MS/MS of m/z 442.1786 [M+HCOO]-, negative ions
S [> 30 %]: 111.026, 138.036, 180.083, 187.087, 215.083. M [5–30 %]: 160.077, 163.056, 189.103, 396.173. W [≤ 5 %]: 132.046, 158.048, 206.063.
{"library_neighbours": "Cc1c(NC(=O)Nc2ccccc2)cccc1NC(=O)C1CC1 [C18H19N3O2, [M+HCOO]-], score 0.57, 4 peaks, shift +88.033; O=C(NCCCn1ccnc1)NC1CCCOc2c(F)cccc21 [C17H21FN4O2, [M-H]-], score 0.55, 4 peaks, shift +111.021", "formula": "C22H24FN3O3", "precursor_ion": "C23H25FN3O5-", "smiles": "O=C(NCc1cccc(C(=O)NC2CC2)c1)NC1CCCOc2c(F)cccc21", "instrument": "Bruker timsTOF Pro 2", "collision_energy": "40 eV", "ccs": "205.5"}
